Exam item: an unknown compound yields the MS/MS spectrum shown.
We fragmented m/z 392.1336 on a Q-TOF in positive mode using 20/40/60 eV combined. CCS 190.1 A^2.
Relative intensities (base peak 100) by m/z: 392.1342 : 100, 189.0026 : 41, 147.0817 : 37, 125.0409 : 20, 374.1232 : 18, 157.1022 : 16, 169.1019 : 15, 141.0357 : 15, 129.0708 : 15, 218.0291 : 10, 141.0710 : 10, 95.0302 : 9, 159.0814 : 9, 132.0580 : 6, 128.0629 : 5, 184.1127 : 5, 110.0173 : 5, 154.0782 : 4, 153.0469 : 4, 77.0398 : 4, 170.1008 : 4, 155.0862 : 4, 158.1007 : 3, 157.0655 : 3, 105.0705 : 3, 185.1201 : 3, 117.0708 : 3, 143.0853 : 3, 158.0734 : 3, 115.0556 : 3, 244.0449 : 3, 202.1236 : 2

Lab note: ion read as [M+H]+, so M = 392.1336 - 1.0073 = 391.1263 Da.
Of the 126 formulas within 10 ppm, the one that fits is C20H22FNO4S (+2.5 ppm, RDBE 10).
Assign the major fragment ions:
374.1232 C20H21FNO3S+, loss of water (H2O)
218.0291 C8H9FNO3S+, loss of C12H14O
189.0026 C7H6FO3S+, loss of C13H17NO
185.1201 C13H15N+, loss of C7H8FO4S
154.0782 C12H10+, loss of C8H13FNO4S
110.0173 C6H3FO+, loss of C14H20NO3S
95.0302 C6H4F+, loss of C14H19NO4S
Parts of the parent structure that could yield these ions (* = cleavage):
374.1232 *CCc1ccccc1C1(*)CCN(S(=O)(=O)c2ccc(OC)c(F)c2)CC1
189.0026 *S(=O)(=O)c1ccc(OC)c(F)c1
110.0173 *Oc1ccc(*)cc1F
95.0302 *c1ccc(*)c(F)c1
Structure: COc1ccc(S(=O)(=O)N2CCC3(CC2)OCCc2ccccc23)cc1F (C20H22FNO4S).
